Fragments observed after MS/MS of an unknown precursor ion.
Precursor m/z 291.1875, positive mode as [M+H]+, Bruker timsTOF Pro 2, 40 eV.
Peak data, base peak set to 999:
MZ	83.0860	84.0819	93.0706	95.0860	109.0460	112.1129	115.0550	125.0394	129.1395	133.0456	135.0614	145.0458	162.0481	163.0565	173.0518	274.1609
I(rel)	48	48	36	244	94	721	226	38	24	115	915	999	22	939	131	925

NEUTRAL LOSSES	H3N (ammonia) to 274.1609
FORMULA	C17H23FN2O
GROUPS	amide; primary amine; benzene ring; piperidine; aryl fluoride
SMILES	CC1CCCN(C(=O)C2CC2c2cccc(F)c2)C1CN
